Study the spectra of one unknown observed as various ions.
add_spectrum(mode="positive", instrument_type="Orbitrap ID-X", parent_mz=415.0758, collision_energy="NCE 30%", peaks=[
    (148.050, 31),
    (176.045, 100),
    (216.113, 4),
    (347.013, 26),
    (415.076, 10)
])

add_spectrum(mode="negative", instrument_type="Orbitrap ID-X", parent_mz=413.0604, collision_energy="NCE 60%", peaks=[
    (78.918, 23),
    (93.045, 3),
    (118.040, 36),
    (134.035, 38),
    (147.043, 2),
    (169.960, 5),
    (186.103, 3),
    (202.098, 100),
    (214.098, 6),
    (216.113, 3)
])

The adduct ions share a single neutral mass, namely 414.0685 from 415.0758 as [M+H]+; 414.0677 from 413.0604 as [M-H]-.
Q: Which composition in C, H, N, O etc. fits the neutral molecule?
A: C19H19BrN4O2
Q: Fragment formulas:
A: from the [M-H]- precursor, 214.098 C12H12N3O-; 202.098 C11H12N3O-; 134.035 C6H4N3O-; 118.040 C6H4N3-; 78.918 Br-
Q: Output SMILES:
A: O=C(Cn1c(=O)n(C2CCCC2)c2ncccc21)Nc1ccc(Br)cc1
Q: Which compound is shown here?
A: N-(4-BROMOPHENYL)-2-{3-CYCLOPENTYL-2-OXO-1H,2H,3H-IMIDAZO[4,5-B]PYRIDIN-1-YL}ACETAMIDE
